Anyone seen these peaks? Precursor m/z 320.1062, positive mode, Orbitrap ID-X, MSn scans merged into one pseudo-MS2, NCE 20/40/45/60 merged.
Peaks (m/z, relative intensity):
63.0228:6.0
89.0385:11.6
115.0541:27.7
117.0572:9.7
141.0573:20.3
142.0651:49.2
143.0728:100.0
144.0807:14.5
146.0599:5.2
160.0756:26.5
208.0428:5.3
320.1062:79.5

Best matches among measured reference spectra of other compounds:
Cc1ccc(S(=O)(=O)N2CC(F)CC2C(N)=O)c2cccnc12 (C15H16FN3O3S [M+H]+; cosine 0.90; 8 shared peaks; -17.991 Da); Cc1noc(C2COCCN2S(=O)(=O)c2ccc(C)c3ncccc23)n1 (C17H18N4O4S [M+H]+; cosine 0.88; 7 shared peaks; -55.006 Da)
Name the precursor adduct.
[M+H]+
Neutral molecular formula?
C15H17N3O3S
Key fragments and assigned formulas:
144.0807 C10H10N+, 143.0728 C10H9N+, 142.0651 C10H8N+
Functional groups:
lactam, sulfonamide, benzene ring, pyridine
Any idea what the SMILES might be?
Cc1ccc(S(=O)(=O)N(C)C2CCNC2=O)c2cccnc12
Which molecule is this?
N,8-dimethyl-N-(2-oxopyrrolidin-3-yl)quinoline-5-sulfonamide
